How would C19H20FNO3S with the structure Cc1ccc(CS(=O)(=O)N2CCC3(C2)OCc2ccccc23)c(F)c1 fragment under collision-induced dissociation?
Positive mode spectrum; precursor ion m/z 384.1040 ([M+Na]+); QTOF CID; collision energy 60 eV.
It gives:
M/Z | 77.037 | 77.041 | 83.031 | 103.051 | 103.055 | 109.100 | 121.044 | 123.061 | 133.065 | 167.073
Abund | 5 | 10 | 5 | 14 | 30 | 3 | 2 | 100 | 6 | 4
ion | - | - | - | - | - | - | C8H6F+ | C8H8F+ | C9H9O+ | -
